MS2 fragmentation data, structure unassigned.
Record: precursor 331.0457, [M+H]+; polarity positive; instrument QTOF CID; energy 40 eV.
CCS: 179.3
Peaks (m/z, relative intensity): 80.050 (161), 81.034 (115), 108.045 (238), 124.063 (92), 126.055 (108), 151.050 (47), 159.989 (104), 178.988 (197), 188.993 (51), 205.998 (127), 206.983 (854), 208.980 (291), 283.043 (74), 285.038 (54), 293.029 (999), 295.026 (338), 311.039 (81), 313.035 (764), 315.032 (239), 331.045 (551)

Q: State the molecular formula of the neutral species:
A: C14H10ClF3N2O2
Q: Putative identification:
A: 3-chloro-N-(5-methyl-6-oxo-1,6-dihydropyridin-3-yl)-5-(trifluoromethyl)benzamide
Q: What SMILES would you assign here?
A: Cc1cc(NC(=O)c2cc(Cl)cc(C(F)(F)F)c2)c[nH]c1=O
